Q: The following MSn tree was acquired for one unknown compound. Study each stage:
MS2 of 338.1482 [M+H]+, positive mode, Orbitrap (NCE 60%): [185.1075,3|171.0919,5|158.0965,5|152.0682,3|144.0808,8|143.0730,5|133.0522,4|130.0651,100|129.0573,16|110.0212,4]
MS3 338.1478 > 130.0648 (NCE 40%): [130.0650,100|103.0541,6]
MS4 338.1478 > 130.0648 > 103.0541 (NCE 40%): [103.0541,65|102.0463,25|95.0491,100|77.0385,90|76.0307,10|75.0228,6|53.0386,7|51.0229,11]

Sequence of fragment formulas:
C17H19F3N3O+ -(C8H11F3N2O)-> C9H8N+ -(CHN)-> C8H7+
formula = C17H18F3N3O
smiles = CC1CN(C(=O)c2ccnc3ccccc23)CCN1CC(F)(F)F
